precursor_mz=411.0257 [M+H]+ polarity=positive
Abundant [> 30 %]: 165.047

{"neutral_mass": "410.0178", "formula": "C19H17Cl3N2S", "fragments": "165.047 C10H10Cl+", "smiles": "Clc1ccc(CCC(Cn2ccnc2)Sc2c(Cl)cccc2Cl)cc1", "name": "Butoconazole", "instrument": "Orbitrap ID-X", "collision_energy": "20% (normalized)"}
